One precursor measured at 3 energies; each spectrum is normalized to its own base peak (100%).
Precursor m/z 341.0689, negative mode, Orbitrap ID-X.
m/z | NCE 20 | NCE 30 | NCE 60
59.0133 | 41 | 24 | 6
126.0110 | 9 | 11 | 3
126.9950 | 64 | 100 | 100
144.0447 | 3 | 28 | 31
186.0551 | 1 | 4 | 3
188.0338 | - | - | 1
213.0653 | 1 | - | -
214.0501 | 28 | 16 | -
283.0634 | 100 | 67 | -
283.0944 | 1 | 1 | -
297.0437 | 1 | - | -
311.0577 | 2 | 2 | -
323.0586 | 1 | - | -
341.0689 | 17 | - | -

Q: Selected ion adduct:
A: [M-H]-
Q: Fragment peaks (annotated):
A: 214.0501 C12H8NO3-, 126.9950 C6H4ClO-, 59.0133 C2H3O2-
Q: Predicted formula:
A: C18H15ClN2O3
Q: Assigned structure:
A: O=C(COc1ccc(Cl)cc1)NCc1cncc(-c2ccco2)c1
